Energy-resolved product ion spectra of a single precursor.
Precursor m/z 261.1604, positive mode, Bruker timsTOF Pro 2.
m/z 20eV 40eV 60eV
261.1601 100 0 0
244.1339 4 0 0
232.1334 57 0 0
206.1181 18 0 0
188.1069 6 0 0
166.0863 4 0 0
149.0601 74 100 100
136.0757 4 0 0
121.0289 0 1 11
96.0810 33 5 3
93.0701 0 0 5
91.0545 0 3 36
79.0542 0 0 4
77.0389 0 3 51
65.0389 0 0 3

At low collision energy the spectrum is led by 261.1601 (C15H21N2O2+); at high energy, 149.0601 (C9H9O2+) takes over.
ADDUCT	[M+H]+
FORMULA	C15H20N2O2
SMILES	NC1CC12CC(NC(=O)c1cc3c(o1)CCCC3)C2
